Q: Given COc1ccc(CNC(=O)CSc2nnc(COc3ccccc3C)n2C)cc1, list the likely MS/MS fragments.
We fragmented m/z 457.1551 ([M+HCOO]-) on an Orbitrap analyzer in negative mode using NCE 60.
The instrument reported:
weak [<5%]: 128.029 [C4H6N3S-] | medium [5-30%]: 114.013 [C3H4N3S-] | strong [>30%]: 44.998, 107.050 [C7H7O-]
